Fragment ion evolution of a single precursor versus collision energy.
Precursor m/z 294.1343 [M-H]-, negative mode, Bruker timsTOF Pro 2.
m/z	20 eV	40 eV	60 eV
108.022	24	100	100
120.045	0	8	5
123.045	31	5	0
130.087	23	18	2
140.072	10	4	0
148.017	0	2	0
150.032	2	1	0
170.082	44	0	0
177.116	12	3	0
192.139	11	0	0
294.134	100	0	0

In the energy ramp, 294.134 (C15H20NO5-) starts as the base peak and 108.022 (C6H4O2-) ends as it.
FRAGMENTS	192.139 C12H18NO-; 170.082 C8H12NO3-; 140.072 C7H10NO2-; 130.087 C6H12NO2-; 123.045 C7H7O2-; 108.022 C6H4O2-
FORMULA	C15H21NO5
SMILES	COc1ccc(OCC(=O)NC(CC(C)C)C(=O)O)cc1
